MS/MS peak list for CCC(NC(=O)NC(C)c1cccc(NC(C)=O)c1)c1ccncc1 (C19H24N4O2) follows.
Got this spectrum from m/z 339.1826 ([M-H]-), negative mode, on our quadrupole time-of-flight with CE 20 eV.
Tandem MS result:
mz,intensity,formula
160.077,123,C10H10NO-
160.088,22,C9H10N3-
161.071,154,C9H9N2O-
177.102,182,C10H13N2O-
203.082,532,C11H11N2O2-
297.173,353,C17H21N4O-
339.184,999,C19H23N4O2-
CCS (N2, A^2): 181.8
